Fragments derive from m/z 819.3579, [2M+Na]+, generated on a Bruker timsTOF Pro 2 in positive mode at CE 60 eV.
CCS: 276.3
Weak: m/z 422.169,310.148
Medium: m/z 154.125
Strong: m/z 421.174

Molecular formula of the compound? C22H26N2O5. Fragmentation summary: 421.174 C22H26N2NaO5+. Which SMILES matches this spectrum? COc1ccccc1Oc1ccc(NC(=O)C(C)NC(=O)C2CCOCC2)cc1. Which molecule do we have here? N-[4-(2-methoxyphenoxy)phenyl]-2-[(oxan-4-yl)formamido]propanamide.
